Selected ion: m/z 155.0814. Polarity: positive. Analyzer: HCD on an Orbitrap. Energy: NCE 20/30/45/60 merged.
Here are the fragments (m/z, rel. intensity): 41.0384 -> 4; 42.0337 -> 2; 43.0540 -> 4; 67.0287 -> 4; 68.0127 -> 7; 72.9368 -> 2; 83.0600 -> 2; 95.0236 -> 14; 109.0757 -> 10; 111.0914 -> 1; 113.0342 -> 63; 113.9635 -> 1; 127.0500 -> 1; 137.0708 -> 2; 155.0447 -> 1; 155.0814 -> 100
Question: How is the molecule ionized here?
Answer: [M+H]+
Question: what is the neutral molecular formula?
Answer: C7H10N2O2
Question: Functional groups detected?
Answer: carboxylic acid; imidazole
Question: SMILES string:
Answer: CC(C)n1cnc(C(=O)O)c1
